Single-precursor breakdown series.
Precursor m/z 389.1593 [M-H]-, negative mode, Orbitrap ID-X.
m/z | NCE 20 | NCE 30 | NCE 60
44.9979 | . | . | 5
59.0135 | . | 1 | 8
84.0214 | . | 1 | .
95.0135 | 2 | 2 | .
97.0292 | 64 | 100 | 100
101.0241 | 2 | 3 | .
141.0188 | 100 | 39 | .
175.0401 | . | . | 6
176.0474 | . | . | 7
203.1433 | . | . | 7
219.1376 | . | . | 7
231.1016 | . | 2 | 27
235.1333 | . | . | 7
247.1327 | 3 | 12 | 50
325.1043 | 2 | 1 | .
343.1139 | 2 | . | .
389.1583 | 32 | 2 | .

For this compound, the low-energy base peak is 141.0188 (C6H5O4-) and the high-energy base peak is 97.0292 (C5H5O2-).
Write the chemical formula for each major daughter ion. 247.1327 C15H19O3-; 231.1016 C14H15O3-; 141.0188 C6H5O4-; 97.0292 C5H5O2-
Molecular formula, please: C21H26O7
What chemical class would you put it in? Organoheterocyclic compounds > Naphthofurans
Resolved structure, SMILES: C(C=CC(=O)OC1C=C2COC(=O)C2(O)C2(C)CCCC(C)(C)C12)=CC(=O)O
Best-known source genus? Aspergillus
